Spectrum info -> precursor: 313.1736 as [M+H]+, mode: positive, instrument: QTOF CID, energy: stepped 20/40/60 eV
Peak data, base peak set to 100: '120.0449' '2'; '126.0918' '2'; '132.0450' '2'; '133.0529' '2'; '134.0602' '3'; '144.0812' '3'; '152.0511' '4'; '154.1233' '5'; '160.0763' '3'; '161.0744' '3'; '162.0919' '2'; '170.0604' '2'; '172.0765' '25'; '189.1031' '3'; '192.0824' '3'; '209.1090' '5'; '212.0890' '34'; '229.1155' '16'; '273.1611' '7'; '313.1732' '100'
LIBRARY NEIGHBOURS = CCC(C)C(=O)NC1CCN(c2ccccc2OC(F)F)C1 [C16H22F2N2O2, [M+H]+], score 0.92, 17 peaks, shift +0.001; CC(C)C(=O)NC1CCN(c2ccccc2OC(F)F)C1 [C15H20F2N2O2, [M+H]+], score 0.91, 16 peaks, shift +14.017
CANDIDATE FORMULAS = C9H25N6O4P (-3.7 ppm), C16H22F2N2O2 (+4.5 ppm), C15H24N2O5 (-7.0 ppm); 28 CHNOPSFCl formulas within 10 ppm
FORMULA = C16H22F2N2O2
FRAGMENTS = 273.1611 C16H21N2O2+; 229.1155 C11H15F2N2O+; 212.0890 C11H12F2NO+
RDBE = 6
SMILES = CC(C)CC(=O)NC1CCN(c2ccccc2OC(F)F)C1
